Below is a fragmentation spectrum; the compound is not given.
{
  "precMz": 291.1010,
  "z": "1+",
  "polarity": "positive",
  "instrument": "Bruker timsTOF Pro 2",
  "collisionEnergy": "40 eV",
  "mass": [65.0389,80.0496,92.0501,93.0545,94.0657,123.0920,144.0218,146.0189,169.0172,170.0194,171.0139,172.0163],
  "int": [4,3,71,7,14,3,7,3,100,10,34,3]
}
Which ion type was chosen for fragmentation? [M+H]+
What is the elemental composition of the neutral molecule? C14H15ClN4O
Substructure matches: urea; pyridine; aryl chloride
Substance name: 1-(3-chloro-2-methylpyridin-4-yl)-3-methyl-3-[(pyridin-3-yl)methyl]urea
Structure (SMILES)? c1ccncc1CN(C)C(=O)Nc1ccnc(C)c1Cl
